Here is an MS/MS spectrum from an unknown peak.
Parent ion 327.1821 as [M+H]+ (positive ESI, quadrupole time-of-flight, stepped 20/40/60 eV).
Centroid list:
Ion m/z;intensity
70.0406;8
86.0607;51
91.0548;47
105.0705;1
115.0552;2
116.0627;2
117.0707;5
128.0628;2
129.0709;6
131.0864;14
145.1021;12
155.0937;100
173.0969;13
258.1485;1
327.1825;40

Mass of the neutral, [M+H]+ basis: 327.1821 - 1.0073 = 326.1748 Da
How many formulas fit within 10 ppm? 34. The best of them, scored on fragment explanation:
C9H24FN8O2P +1.3 ppm, 80%
C18H22N4O2 +1.7 ppm, 100%
C15H23FN4O3 -1.8 ppm, 100%
C11H19FN10O +6.4 ppm, 100%
C15H26N4O2S -8.7 ppm, 100%
Coverage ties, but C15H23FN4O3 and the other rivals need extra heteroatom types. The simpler C18H22N4O2 is right (+1.7 ppm; RDBE 10).
Explaining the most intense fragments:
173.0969 C12H13O+, loss of C6H10N4O
155.0937 C6H11N4O+, loss of C12H12O
145.1021 C11H13+, loss of C7H10N4O2
131.0864 C10H11+, loss of C8H12N4O2
91.0548 C7H7+, loss of C11H16N4O2; benzyl/tropylium
86.0607 C4H8NO+, loss of C14H15N3O
70.0406 C2H4N3+, loss of C16H19NO2
The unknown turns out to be rac-2-[(1R,2R)-2-benzylcyclopropyl]-1-[3-(1H-1,2,4-triazol-3-yl)morpholin-4-yl]ethan-1-one; its formula is C18H22N4O2 and its SMILES is O=C(CC1CC1Cc1ccccc1)N1CCOCC1c1nc[nH]n1.
